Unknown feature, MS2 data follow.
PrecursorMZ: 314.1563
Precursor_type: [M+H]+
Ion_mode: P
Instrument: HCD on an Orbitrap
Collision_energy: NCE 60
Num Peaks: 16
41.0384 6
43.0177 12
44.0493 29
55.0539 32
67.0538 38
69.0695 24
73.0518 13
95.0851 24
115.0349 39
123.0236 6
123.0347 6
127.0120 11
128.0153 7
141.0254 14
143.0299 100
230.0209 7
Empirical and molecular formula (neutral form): C16H21F2NO3
What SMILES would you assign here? CN(CC1(C)CCOCC1)C(=O)COc1ccc(F)c(F)c1
